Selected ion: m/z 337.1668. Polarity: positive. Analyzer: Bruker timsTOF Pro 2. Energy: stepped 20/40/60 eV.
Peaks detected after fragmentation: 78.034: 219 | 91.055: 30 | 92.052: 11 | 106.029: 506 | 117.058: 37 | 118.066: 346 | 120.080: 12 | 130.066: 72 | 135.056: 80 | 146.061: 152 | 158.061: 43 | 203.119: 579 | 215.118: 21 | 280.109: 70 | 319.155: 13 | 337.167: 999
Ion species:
[M+H]+
Calc. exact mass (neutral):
336.1586
Molecular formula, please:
C19H20N4O2
Which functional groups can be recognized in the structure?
amide; lactam; pyridine
Can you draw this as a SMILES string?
O=C(NCC1CC(=O)N(C2CC2)C1c1cccnc1)c1cccnc1
Any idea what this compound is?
N-{[(2R,3S)-1-cyclopropyl-5-oxo-2-(pyridin-3-yl)pyrrolidin-3-yl]methyl}pyridine-3-carboxamide
